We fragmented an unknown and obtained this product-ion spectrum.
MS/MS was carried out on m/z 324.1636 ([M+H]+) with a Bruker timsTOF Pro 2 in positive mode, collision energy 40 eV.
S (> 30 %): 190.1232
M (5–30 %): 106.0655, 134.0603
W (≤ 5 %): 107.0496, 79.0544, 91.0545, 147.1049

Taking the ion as [M+H]+, the neutral mass is 324.1636 - 1.0073 = 323.1563 Da.
Elemental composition C17H25NO3S (+2.5 ppm, RDBE 6), picked from 26 formulas within 10 ppm.
Can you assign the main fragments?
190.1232 C12H16NO+, loss of C5H10O2S
134.0603 C8H8NO+, loss of C9H18O2S
106.0655 C7H8N+, loss of C10H18O3S
79.0544 C6H7+, loss of C11H19NO3S
These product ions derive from CC(C)(C)C(=O)Nc1cccc(CS(=O)C2CCOCC2)c1, molecular formula C17H25NO3S.
